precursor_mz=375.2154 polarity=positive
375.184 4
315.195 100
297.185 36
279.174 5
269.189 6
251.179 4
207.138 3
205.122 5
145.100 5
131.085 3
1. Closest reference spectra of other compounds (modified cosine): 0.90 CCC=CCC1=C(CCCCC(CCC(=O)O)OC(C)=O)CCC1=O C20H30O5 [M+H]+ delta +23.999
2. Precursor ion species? [M+H-H2O]+
3. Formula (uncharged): C22H32O6
4. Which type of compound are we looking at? Lipids and lipid-like molecules / Prenol lipids
5. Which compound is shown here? Blinin
6. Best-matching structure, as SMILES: CC(=O)OCC12CCC(C)C(C)(CCC3=CC(=O)OC3)C1CC(O)C=C2CO
7. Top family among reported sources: Asteraceae
8. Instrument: Orbitrap ID-X
9. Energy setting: NCE 15
